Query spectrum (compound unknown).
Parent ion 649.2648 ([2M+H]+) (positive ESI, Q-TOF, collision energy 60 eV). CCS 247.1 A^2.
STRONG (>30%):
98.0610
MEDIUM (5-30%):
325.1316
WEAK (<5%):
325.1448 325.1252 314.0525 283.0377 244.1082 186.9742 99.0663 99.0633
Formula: C16H18F2N2O3
Smiles: CN1C(=O)CCC1C(=O)N1CCOC(c2ccc(F)c(F)c2)C1
